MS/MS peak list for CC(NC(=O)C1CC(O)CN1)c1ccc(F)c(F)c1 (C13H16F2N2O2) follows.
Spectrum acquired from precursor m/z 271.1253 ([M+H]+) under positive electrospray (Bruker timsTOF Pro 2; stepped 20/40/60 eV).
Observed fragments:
86.061 100 C4H8NO+
141.052 80 C8H7F2+
101.040 24
131.083 22 C5H11N2O2+
271.126 20 C13H17F2N2O2+
121.046 11
68.051 7 C4H6N+
115.036 5 C6H5F2+
CCS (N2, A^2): 166.4
